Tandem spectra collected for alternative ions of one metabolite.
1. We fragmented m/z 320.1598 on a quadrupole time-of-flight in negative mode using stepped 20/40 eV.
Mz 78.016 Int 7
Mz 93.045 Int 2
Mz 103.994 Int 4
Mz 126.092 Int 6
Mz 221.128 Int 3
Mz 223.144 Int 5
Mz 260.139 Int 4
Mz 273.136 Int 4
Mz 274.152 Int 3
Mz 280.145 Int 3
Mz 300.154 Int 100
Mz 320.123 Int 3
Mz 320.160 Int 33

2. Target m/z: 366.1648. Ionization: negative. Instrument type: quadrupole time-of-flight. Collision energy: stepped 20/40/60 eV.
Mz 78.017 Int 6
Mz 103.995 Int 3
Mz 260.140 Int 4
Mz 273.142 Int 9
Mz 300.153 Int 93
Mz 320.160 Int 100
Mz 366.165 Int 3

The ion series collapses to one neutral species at 321.1671 from 320.1598 as [M-H]-, 321.1666 from 366.1648 as [M+HCOO]-.
Formula: C14H22F3N3O2
Fragments: from the [M-H]- precursor, 300.154 C14H20F2N3O2-; 260.139 C12H17F3N3-; 126.092 C7H12NO-; 103.994 C3F2NO-; 78.016 C2H2F2N-
Smiles: O=C(NCC(F)(F)F)NC1CCN(C(=O)C2CCCCC2)C1
